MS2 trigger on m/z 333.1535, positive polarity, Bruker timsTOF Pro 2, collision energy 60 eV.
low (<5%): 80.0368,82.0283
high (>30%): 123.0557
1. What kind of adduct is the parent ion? [M+H]+
2. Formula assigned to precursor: C14H20F3N4O2+
3. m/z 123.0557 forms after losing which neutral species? C8H13F3N2O
4. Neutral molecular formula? C14H19F3N4O2
5. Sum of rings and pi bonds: 6
6. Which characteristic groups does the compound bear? amide; piperidine; pyrazole; trifluoromethyl
7. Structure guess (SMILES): CC(=O)NC1CCC(C(F)(F)F)N(C(=O)c2cc(C)nn2C)C1
